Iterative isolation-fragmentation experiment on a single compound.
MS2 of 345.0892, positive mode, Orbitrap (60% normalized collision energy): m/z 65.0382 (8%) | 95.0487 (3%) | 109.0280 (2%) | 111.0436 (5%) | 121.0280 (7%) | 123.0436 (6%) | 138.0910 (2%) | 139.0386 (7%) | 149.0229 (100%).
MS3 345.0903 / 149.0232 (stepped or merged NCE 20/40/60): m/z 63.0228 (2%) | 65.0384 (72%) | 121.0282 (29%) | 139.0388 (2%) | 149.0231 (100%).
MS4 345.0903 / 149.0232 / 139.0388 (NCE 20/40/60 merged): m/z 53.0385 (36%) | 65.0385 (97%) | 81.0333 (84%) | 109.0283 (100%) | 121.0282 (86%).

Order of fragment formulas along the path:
C17H17N2O4S+, minus C9H12N2OS gives C8H5O3+
ADDUCT: [M+H]+
FORMULA: C17H16N2O4S
SMILES: Cc1cc(C)c(O)c(NC(=S)NC(=O)c2ccc3c(c2)OCO3)c1
